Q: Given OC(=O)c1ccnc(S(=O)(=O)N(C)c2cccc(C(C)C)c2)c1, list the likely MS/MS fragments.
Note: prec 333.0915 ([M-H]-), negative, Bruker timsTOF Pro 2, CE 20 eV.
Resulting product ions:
#1 148.113 | 46 <C10H14N->
#2 212.075 | 100 <C10H14NO2S->
#3 225.140 | 26
#4 289.102 | 7 <C15H17N2O2S->
#5 333.093 | 14 <C16H17N2O4S->
